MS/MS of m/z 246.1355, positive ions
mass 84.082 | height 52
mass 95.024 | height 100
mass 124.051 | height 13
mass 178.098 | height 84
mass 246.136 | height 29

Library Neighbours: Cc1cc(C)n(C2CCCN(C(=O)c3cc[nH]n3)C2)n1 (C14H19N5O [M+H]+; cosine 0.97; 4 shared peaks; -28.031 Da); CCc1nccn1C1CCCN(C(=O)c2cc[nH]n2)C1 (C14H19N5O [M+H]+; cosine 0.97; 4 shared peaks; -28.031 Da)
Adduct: [M+H]+
Formula: C12H15N5O
Diagnostic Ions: 84.082 = tetrahydropyridinium (piperidine type)
Rdbe: 8
Groups: amide; piperidine; pyrazole
Smiles: O=C(c1ccn[nH]1)N1CCCC(n2cccn2)C1
Instrument: Bruker timsTOF Pro 2
Collision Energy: stepped 20/40/60 eV
Ccs: 150.6
